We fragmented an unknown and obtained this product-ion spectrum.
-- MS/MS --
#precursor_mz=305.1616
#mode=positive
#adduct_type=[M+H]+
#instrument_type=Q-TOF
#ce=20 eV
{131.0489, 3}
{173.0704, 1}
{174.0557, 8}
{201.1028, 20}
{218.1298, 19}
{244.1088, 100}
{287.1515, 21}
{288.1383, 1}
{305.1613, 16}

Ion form [M+H]+; neutral M computed as 305.1616 - 1.0073 = 304.1543.
Exam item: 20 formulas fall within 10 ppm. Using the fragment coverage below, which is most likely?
C15H20N4O3 +2.6 ppm, 100%
C10H21ClN8O +5.4 ppm, 97%
C9H21N8O2P +6.0 ppm, 99%
Tie-break: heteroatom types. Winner C15H20N4O3 (+2.6 ppm, RDBE 8); runner-up C9H21N8O2P needs more element kinds.
Peak-by-peak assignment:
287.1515 C15H19N4O2+, loss of water (H2O)
244.1088 C13H14N3O2+, loss of C2H7NO
218.1298 C12H16N3O+, loss of C3H5NO2
201.1028 C12H13N2O+, loss of C3H8N2O2
131.0489 C9H7O+, loss of C6H14N4O2
Structural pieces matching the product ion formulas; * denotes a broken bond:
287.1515 *CCNC(=O)NCCc1ccc(-c2nc(CC)no2)cc1
244.1088 *C(=O)NCCc1ccc(-c2nc(CC)no2)cc1
218.1298 *NCCc1ccc(-c2nc(CC)no2)cc1
201.1028 *CCc1ccc(-c2nc(CC)no2)cc1
We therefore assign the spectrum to CCc1noc(-c2ccc(CCNC(=O)NCCO)cc2)n1, a compound of formula C15H20N4O3.
